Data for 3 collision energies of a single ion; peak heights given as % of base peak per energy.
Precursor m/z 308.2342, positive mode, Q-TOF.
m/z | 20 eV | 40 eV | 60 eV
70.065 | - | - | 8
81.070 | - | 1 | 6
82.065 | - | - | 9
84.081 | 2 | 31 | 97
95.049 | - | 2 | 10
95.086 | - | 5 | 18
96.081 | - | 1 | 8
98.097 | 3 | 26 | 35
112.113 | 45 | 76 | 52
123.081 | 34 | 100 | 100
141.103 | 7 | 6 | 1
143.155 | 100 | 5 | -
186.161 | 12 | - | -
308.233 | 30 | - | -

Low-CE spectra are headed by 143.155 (C8H19N2+); high-CE spectra are headed by 123.081 (C8H11O+).
Which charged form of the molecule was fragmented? [M+H]+. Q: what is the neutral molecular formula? C17H29N3O2. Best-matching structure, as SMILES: N(C(=O)N(C)CC1(N(C)C)CCC1)C(C)c1cc(C)oc1C.
